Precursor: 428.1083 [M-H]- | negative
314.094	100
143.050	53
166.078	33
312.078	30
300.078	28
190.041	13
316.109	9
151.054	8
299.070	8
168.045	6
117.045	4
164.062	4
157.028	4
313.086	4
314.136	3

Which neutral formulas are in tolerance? C24H17ClFN5 (-0.2 ppm), C21H20FN3O4S (-0.6 ppm), C10H20ClF4N7O5 (+1.2 ppm), C21H17F6NO2 (-1.8 ppm), C23H21ClFNO4 (+2.9 ppm); 116 CHNOPSFCl formulas within 5 ppm. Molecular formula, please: C21H20FN3O4S. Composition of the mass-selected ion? C21H19FN3O4S-. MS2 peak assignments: 316.109 C19H14N3O2-, 314.094 C19H12N3O2-, 166.078 C8H9FN3-. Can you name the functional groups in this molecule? amide, aniline nitrogen, sulfonamide, benzene ring, aryl fluoride. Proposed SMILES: c1cccc2ccc(OCC)c(C(=O)Nc3cc4c(cc3F)N(C)S(=O)(=O)N4C)c12. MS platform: Orbitrap ID-X. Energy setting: NCE 60.
